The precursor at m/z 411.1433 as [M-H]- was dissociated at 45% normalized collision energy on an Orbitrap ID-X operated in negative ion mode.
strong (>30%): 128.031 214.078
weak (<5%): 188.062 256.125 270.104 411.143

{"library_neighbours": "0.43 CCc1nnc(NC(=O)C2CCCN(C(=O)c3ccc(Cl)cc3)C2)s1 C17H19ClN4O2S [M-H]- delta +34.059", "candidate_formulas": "C22H19F3N4O (-1.3 ppm), C16H27ClF2N4O2S (-1.3 ppm), C11H22ClF5N8O (-4.7 ppm); 80 CHNOPSFCl formulas within 5 ppm", "formula": "C22H19F3N4O", "fragments": "214.078 C12H9FN3-", "groups": "amide; benzene ring; piperidine; pyrimidine; aryl fluoride", "smiles": "C1CC(C(=O)Nc2cc(F)cc(F)c2)CN(c2ccnc(-c3ccc(F)cc3)n2)C1"}
